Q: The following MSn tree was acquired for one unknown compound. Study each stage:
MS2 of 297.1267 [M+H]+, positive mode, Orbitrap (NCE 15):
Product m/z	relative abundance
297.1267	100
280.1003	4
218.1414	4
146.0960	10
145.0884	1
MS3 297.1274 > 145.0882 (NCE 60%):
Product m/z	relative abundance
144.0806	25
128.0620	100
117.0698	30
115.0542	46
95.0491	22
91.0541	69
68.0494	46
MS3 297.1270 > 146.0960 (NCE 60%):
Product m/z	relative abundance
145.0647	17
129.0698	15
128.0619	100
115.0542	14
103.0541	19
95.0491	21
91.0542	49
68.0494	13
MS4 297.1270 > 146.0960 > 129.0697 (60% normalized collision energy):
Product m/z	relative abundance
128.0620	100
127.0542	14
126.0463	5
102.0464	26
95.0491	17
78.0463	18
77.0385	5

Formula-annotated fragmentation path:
C14H21N2O3S+ -(C4H10NO3S)-> C10H11N+
C14H21N2O3S+ -(C4H9NO3S)-> C10H12N+ -(H3N)-> C10H9+
Question: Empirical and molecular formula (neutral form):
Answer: C14H20N2O3S
Question: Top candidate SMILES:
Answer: CC(C(=O)N1CC(N)C(c2ccccc2)C1)S(C)(=O)=O
